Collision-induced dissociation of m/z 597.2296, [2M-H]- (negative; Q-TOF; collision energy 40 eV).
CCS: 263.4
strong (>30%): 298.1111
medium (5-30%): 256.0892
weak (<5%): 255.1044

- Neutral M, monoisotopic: 299.1182
- Candidate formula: C15H14FN5O
- Annotate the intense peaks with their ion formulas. 298.1111 C15H13FN5O-; 256.0892 C14H11FN3O-
- What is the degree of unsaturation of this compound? 11
- Suggested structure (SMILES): N#Cc1cc(F)ccc1N1CCC(c2cc(O)nc(N)n2)C1
